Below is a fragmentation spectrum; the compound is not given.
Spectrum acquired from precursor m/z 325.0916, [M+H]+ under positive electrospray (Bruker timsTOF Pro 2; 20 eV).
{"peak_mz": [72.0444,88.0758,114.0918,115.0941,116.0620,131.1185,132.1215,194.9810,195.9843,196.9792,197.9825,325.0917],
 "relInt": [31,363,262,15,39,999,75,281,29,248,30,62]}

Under [M+H]+, neutral M equals 325.0916 - 1.0073 = 324.0843 Da.
Allowing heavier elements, C15H21BrN2O fits at +1.8 ppm (RDBE 6).
Product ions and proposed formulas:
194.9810 C9H8Br+, loss of C6H14N2O
131.1185 C6H15N2O+, loss of C9H7Br
116.0620 C9H8+, loss of C6H14BrN2O
114.0918 C6H12NO+, loss of C9H10BrN
88.0758 C4H10NO+, loss of C11H12BrN
72.0444 C3H6NO+, loss of C12H16BrN
Portions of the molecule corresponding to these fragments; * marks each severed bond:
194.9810 *C1CCc2c(Br)cccc21
131.1185 *NC(C)CC(=O)N(C)C
116.0620 *c1cccc2c1CCC2*
114.0918 *C(C)CC(=O)N(C)C
Confirmed: CC(CC(=O)N(C)C)NC1CCc2c(Br)cccc21 (C15H21BrN2O).
